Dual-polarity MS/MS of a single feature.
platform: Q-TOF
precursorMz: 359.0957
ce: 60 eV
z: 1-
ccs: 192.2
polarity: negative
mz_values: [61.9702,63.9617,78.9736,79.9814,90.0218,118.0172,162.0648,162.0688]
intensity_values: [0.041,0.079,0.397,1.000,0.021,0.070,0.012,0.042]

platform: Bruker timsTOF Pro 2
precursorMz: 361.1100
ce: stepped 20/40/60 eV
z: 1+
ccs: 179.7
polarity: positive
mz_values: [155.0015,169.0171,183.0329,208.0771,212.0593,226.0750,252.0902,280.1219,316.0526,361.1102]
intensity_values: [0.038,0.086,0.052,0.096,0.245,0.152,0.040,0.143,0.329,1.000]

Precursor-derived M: 360.1030 from 359.0957 as [M-H]-, 360.1027 from 361.1100 as [M+H]+.
1. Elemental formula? C14H21ClN4O3S
2. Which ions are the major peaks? from the [M-H]- precursor, 79.9814 H2NO2S-, 78.9736 HNO2S-, 63.9617 O2S-, 61.9702 NOS-
3. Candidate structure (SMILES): CN(C)C(=O)c1cnc(N2CCC(CS(N)(=O)=O)CC2)c(Cl)c1
